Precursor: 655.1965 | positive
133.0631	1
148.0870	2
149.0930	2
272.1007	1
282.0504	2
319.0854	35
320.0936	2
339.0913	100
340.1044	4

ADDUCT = [2M+Na]+
FORMULA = C14H15F3N2O3
SMILES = CN1CCN(C(=O)c2cc(OC(F)F)ccc2F)CCC1=O
INSTRUMENT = Bruker timsTOF Pro 2
COLLISION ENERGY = 60 eV
CCS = 235.0
